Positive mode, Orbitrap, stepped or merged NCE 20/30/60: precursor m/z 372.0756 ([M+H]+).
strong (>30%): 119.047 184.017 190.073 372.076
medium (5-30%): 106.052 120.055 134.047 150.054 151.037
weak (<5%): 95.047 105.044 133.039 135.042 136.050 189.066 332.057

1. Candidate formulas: C16H13N5O4S (-1.4 ppm), C16H19ClFN3S2 (-2.6 ppm), C17H14N3O5P (+3.3 ppm); 72 CHNOPSFCl formulas within 5 ppm
2. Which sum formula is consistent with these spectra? C16H13N5O4S
3. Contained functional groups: aniline nitrogen; nitrile; sulfonamide; benzene ring; pyridine
4. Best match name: N-(CYANOMETHYL)-N-(2,3-DIHYDRO-1,4-BENZODIOXIN-6-YL)-[1,2,4]TRIAZOLO[4,3-A]PYRIDINE-6-SULFONAMIDE
5. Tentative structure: N#CCN(c1ccc2c(c1)OCCO2)S(=O)(=O)c1ccc2nncn2c1
